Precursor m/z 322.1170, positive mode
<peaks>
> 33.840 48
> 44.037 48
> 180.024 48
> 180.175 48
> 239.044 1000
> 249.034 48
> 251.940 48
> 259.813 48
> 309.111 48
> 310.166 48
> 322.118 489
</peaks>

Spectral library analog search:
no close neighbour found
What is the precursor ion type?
[M+H-NH3]+
What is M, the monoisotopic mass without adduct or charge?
338.1354
Best-fit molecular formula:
C16H17F3N4O
Label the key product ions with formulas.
309.111 C15H14F3N3O+, 239.044 C11H6F3N2O+
Connectivity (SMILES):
NC1CCCN(C(=O)c2cccc(-n3nccc3C(F)(F)F)c2)C1
Instrument:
Bruker timsTOF Pro 2
Energy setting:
20 eV
